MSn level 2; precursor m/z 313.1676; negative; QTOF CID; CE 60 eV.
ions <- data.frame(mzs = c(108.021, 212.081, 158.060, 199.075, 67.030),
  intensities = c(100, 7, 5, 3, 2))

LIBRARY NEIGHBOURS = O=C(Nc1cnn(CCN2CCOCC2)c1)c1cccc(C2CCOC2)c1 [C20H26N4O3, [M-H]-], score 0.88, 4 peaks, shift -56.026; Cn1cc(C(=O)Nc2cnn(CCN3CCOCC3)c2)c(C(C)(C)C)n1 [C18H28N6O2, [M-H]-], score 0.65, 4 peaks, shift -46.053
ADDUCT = [M-H]-
FORMULA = C17H22N4O2
PRECURSOR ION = C17H21N4O2-
SMILES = Cc1cccc(C(=O)Nc2cnn(CCN3CCOCC3)c2)c1
NAME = 3-methyl-N-{1-[2-(morpholin-4-yl)ethyl]-1H-pyrazol-4-yl}benzamide
